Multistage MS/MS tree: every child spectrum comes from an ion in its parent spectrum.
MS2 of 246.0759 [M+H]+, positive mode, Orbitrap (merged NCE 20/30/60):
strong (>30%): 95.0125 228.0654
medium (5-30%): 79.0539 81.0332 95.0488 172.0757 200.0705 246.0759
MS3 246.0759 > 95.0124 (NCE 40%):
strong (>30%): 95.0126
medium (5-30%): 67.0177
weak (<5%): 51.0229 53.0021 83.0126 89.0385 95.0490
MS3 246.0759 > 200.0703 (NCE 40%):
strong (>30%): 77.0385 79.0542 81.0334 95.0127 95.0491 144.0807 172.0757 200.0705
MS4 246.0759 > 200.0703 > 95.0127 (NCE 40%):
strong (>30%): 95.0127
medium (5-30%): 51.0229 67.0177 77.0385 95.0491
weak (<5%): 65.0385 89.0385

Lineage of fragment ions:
C13H12NO4+ -(C8H9NO2)-> C5H3O2+
C13H12NO4+ -(CH2O2)-> C12H10NO2+ -(C7H7N)-> C5H3O2+
Q: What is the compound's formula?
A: C13H11NO4
Q: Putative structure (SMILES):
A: c1(C(=O)O)ccc(C)c(NC(=O)c2ccco2)c1
